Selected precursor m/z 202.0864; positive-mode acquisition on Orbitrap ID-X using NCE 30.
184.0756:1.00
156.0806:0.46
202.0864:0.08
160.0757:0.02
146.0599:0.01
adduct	[M+H]+
formula	C12H11NO2
fragments	184.0756 C12H10NO+; 156.0806 C11H10N+
smiles	O=C(O)CCc1ccc2ccccc2n1
name	2-quinolinepropanoic acid
